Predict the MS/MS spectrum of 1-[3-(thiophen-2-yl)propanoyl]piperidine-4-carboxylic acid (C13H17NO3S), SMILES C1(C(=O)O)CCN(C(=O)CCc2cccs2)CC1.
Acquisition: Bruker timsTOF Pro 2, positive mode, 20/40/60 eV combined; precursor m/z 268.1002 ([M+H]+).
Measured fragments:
strong (>30%): 130.087 [C6H12NO2+] 97.012 [C5H5S+] 268.101 [C13H18NO3S+] 112.077 [C6H10NO+]
medium (5-30%): 84.082 [C5H10N+]
weak (<5%): 111.027 [C6H7S+] 94.066 [C6H8N+]
CCS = 159.0
